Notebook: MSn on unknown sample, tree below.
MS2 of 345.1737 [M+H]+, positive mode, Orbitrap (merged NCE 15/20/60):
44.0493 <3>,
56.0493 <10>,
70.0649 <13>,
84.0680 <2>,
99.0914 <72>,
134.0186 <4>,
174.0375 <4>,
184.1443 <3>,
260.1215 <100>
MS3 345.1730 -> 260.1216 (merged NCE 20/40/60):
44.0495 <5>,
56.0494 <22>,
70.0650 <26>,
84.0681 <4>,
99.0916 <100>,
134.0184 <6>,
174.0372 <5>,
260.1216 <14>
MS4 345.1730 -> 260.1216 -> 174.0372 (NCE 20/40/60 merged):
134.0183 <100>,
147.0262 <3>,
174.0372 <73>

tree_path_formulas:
C18H25N4OS+ -(C4H7NO)-> C14H18N3S+ -(C4H10N2)-> C10H8NS+
{"formula": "C18H24N4OS", "smiles": "CC(C)NC(=O)N1CCN(Cc2nc(-c3ccccc3)cs2)CC1"}
